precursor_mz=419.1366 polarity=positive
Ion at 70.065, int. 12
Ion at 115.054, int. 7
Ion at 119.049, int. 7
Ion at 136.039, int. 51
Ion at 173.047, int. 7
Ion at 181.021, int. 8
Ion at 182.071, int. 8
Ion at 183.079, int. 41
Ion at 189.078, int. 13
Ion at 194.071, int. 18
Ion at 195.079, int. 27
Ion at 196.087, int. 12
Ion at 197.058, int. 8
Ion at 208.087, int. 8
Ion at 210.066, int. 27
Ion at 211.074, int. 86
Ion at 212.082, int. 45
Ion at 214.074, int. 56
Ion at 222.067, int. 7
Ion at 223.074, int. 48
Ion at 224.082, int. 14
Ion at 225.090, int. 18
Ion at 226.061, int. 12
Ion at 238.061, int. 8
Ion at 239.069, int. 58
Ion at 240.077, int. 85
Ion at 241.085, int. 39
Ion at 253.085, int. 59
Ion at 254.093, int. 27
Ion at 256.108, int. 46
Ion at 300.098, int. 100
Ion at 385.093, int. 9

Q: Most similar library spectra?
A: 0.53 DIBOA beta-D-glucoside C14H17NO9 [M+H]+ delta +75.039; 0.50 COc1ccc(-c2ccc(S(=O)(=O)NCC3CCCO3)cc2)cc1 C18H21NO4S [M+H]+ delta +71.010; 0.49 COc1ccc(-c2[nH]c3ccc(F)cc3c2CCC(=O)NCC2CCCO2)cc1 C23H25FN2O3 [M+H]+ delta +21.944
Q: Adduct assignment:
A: [M+H]+
Q: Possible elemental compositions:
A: C21H23ClN2O5 (-0.5 ppm), C13H20F2N10S2 (+2.7 ppm), C22H18N4O5 (+3.8 ppm), C18H23FO10 (+4.3 ppm); 104 CHNOPSFCl formulas within 5 ppm
Q: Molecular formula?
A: C22H18N4O5
Q: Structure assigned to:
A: N-(2H-1,3-BENZODIOXOL-5-YL)-7-(3,4-DIMETHOXYPHENYL)PYRAZOLO[1,5-A]PYRIMIDINE-2-CARBOXAMIDE
Q: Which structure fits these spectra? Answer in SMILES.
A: COc1ccc(-c2ccnc3cc(C(=O)Nc4ccc5c(c4)OCO5)nn23)cc1OC
Q: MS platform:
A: Orbitrap ID-X
Q: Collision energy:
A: NCE 60
